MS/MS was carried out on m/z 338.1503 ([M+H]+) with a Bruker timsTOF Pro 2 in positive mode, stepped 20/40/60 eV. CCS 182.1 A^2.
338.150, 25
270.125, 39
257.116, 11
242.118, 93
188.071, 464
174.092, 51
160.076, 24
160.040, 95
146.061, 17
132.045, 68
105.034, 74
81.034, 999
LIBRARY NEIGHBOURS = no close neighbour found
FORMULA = C19H19N3O3
SMILES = CCOc1ccc2cc(C(=O)N(CCC#N)Cc3ccco3)[nH]c2c1
